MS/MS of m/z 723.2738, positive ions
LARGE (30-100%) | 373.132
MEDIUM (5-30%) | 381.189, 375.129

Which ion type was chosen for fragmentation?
[2M+Na]+
Which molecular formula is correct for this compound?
C16H22N4O3S
Formula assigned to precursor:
C32H44N8NaO6S2+
Instrument:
Bruker timsTOF Pro 2
Which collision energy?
stepped 20/40/60 eV
Collision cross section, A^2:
268.6
